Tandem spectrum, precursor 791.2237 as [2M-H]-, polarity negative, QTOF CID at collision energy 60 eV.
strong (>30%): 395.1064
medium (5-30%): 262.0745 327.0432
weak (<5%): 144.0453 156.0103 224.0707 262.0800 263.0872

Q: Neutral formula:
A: C21H20N2O4S
Q: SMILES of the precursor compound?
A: O=C(Nc1cccc(S(=O)(=O)C2CCCC2)c1)c1c[nH]c2ccccc2c1=O
